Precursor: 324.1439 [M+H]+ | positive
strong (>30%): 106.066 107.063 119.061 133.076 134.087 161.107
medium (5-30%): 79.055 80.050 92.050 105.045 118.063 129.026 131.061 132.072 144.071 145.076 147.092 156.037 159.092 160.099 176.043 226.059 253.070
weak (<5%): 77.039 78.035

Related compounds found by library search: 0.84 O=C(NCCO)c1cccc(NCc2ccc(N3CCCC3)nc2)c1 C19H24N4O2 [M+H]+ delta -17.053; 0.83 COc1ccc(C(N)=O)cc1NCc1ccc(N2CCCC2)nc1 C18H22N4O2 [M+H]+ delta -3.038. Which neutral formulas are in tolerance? C15H16F3N5 (+2.6 ppm), C17H22FNO2S (+3.4 ppm), C7H20F3N7O2S (+4.6 ppm), C12H22F5NOS (+7.4 ppm); 34 CHNOPSFCl formulas within 10 ppm. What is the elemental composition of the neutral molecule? C15H16F3N5. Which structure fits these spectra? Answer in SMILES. FC(F)(F)c1ccnc(NCc2ccc(N3CCCC3)nc2)n1. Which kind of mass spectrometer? Bruker timsTOF Pro 2. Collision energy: 60 eV.
